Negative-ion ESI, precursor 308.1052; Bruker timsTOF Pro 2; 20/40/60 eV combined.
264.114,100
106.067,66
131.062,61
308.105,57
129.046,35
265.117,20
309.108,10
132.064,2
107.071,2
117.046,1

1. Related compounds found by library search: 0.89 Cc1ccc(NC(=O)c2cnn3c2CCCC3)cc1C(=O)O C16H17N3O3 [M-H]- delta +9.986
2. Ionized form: [M-H]-
3. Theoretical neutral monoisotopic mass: 309.1113
4. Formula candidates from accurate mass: C10H15N9OS (+1.5 ppm), C17H15N3O3 (+3.7 ppm), C9H19N5O5S (+5.8 ppm), C12H13F2N7O (-8.0 ppm), C17H18ClF2N (+9.4 ppm); 38 CHNOPSFCl formulas within 10 ppm
5. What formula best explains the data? C17H15N3O3
6. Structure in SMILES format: Cc1cc(NC(=O)Cc2c[nH]c3ncccc23)ccc1C(=O)O
